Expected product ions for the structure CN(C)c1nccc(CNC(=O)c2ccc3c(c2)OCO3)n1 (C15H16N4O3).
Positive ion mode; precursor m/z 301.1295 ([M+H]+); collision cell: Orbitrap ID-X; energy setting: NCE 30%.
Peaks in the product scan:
strong (>30%): 149.0233 [C8H5O3+]
medium (5-30%): 152.1056 [C7H12N4+] 283.1194 [C15H15N4O2+] 301.1297 [C15H17N4O3+]
